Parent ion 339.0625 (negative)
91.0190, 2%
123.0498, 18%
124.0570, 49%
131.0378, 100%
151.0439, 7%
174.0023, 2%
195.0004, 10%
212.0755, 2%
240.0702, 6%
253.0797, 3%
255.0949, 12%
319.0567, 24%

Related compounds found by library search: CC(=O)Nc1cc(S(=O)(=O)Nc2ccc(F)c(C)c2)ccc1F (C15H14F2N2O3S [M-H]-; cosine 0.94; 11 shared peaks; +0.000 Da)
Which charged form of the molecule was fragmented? [M-H]-
Candidate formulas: C15H14F2N2O3S (+1.3 ppm), C14H16ClF3O4 (+2.5 ppm), C10H9F5N6O2 (-2.8 ppm), C18H8N6O2 (-3.2 ppm), C11H20ClF3O4S (-7.4 ppm); 116 CHNOPSFCl formulas within 10 ppm
Elemental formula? C15H14F2N2O3S
From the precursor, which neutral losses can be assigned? FH (hydrogen fluoride) to 319.0567
Canonical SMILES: CC(=O)Nc1cc(S(=O)(=O)Nc2ccc(C)c(F)c2)ccc1F
MS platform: Bruker timsTOF Pro 2
Collision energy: 40 eV
Collision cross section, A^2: 172.3
